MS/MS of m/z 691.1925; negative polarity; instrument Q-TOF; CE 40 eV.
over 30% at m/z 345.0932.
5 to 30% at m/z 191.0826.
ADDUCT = [2M-H]-
NEUTRAL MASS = 346.0987
FORMULA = C17H18N2O4S
SMILES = O=C(O)CC(NC(=O)c1cc2c([nH]c1=O)CCCC2)c1cccs1
